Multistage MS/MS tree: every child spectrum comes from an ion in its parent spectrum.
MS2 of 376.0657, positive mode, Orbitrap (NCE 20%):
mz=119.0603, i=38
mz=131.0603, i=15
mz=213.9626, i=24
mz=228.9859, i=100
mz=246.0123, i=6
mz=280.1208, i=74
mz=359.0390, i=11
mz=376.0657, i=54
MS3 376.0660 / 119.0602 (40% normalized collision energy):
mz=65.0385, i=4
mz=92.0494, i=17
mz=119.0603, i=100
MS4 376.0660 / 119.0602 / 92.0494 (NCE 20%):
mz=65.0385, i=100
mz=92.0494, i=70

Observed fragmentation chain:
C17H19BrN3O2+, minus C10H12BrNO2 gives C7H7N2+, minus CHN gives C6H6N+
ADDUCT: [M+H]+
FORMULA: C17H18BrN3O2
SMILES: COc1cc(Br)cc(CNCc2nc3ccccc3[nH]2)c1OC
